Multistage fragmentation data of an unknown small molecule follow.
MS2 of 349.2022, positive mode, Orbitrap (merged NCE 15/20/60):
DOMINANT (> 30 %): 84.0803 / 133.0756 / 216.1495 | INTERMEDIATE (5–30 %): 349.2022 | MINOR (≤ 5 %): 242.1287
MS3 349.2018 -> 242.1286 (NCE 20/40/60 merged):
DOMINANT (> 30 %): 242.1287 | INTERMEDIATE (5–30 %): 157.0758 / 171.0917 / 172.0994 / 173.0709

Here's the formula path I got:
C21H25N4O+ -(C7H9N)-> C14H16N3O+
Adduct	[M+H]+
Formula	C21H24N4O
Smiles	Cn1c(C2CCCCN2C(=O)NCc2ccccc2)nc2ccccc21
